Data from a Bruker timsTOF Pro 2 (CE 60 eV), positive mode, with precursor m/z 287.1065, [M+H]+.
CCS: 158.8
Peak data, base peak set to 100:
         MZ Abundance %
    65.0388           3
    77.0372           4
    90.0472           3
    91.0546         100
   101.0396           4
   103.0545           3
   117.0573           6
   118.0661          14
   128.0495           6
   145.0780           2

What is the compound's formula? C13H14N6S. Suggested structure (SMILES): Cc1nsc(NCc2ccc(Cn3cncn3)cc2)n1.
